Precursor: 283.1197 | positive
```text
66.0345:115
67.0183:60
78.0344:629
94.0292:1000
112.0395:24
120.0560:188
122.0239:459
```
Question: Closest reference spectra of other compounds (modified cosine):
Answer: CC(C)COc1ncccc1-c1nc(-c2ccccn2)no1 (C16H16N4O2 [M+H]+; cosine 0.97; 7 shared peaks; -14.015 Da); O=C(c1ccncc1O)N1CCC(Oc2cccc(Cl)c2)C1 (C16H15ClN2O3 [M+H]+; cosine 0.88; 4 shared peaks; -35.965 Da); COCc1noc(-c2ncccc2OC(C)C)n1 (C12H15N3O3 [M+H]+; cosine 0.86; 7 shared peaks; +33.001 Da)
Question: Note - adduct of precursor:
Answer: [M+H]+
Question: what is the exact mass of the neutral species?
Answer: 282.1117
Question: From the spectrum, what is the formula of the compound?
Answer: C15H14N4O2
Question: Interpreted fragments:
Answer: 120.0560 C6H6N3+; 94.0292 C5H4NO+; 78.0344 C5H4N+
Question: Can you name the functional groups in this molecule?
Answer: pyridine
Question: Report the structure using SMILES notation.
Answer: c1cccc(-c2noc(-c3cccnc3OC(C)C)n2)n1
Question: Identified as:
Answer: 2-(propan-2-yloxy)-3-[3-(pyridin-2-yl)-1,2,4-oxadiazol-5-yl]pyridine
Question: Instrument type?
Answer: Bruker timsTOF Pro 2
Question: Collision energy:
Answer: 60 eV
